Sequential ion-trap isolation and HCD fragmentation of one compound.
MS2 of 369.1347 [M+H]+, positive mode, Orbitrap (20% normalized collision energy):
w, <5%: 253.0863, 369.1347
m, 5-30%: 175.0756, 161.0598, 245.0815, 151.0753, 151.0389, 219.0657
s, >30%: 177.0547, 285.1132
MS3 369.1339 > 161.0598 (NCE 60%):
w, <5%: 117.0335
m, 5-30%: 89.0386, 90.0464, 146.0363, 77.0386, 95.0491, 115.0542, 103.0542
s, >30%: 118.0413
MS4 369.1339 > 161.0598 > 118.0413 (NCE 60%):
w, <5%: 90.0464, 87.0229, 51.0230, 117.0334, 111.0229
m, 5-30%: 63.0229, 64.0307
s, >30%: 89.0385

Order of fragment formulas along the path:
C21H21O6+ -(C11H12O4)-> C10H9O2+ -(C2H3O)-> C8H6O+
1. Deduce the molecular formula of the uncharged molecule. C21H20O6
2. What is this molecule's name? curcumin
3. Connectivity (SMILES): COc1cc(C=CC(=O)CC(=O)C=Cc2ccc(O)c(OC)c2)ccc1O
4. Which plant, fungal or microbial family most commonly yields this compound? Zingiberaceae
